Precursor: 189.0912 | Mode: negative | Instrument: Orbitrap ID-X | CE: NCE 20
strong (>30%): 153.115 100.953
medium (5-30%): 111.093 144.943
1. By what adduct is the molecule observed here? [M+Cl]-
2. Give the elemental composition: C7H14N4
3. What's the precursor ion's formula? C7H14ClN4-
4. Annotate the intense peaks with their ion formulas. 153.115 C7H13N4-, 111.093 C6H11N2-
5. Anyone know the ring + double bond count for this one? 3
6. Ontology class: Guanidines
7. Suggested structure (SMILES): CCC(C)(C)N=C(N)NC#N
8. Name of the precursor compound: Guancydine
